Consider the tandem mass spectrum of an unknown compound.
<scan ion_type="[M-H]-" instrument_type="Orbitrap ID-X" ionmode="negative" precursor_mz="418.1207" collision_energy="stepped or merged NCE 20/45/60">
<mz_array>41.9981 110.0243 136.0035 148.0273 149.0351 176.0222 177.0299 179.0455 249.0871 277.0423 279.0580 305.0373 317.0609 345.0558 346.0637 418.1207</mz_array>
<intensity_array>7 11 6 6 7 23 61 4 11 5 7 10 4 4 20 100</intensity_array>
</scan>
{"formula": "C20H19F2N3O5", "name": "Dolutegravir", "smiles": "CC1CCOC2Cn3cc(C(=O)NCc4ccc(F)cc4F)c(=O)c(O)c3C(=O)N12"}
